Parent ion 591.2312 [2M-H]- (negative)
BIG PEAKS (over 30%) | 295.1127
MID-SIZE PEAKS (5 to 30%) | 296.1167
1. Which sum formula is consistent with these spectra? C14H20N2O3S
2. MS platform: Bruker timsTOF Pro 2
3. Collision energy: 20 eV
4. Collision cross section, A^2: 240.5
